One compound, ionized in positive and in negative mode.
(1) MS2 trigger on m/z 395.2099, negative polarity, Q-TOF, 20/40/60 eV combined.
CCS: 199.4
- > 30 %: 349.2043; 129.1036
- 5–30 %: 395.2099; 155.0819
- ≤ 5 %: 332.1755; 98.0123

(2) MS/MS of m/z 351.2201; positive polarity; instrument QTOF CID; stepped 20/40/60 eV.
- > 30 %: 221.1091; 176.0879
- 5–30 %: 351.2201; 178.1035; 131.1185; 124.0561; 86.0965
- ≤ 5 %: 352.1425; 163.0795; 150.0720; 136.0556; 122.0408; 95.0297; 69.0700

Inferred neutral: 350.2117 from 395.2099 as [M+HCOO]-, 350.2128 from 351.2201 as [M+H]+
- Give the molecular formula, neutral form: C18H27FN4O2
- Interpreted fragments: from the [M+HCOO]- precursor, 349.2043 C18H26FN4O2-; 155.0819 C7H11N2O2-; 129.1036 C6H13N2O-
- 2D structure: CC(C)(C)C(NC(=O)NCC1CCN(c2ccc(F)cc2)C1)C(N)=O
